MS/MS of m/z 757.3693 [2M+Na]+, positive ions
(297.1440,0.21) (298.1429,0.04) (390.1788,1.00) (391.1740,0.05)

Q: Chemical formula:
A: C21H25N3O3
Q: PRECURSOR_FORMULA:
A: C42H50N6NaO6+
Q: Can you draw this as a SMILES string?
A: CN(C)C(=O)N1CCN(C(=O)c2ccc(COc3ccccc3)cc2)CC1
Q: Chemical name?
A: N,N-dimethyl-4-[4-(phenoxymethyl)benzoyl]piperazine-1-carboxamide
Q: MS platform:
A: Bruker timsTOF Pro 2
Q: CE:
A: 60 eV
Q: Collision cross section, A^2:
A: 277.8
